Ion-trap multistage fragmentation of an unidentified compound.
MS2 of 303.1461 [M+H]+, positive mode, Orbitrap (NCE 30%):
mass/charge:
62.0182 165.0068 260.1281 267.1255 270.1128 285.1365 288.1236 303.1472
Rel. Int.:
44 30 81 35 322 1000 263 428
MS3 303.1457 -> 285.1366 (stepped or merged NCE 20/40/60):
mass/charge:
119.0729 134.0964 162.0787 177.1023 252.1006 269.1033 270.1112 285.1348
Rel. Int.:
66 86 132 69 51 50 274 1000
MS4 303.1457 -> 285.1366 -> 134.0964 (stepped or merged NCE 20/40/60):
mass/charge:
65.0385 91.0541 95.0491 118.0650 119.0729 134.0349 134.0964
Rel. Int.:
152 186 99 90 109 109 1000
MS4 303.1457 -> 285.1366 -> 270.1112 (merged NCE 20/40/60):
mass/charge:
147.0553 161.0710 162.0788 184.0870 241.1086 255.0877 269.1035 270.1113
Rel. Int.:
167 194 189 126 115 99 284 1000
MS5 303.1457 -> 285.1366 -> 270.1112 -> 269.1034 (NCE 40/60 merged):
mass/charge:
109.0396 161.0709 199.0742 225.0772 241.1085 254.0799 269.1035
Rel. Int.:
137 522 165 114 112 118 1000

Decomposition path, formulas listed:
C15H19N4O3+ -(H2O)-> C15H17N4O2+ -(C6H5N3O2)-> C9H12N+
C15H19N4O3+ -(H2O)-> C15H17N4O2+ -(CH3)-> C14H14N4O2+ -(H)-> C14H13N4O2+
Molecular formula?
C15H18N4O3
Which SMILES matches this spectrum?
Cc1c(NC(=O)c2c(C(=O)O)cnn2C)cccc1N(C)C
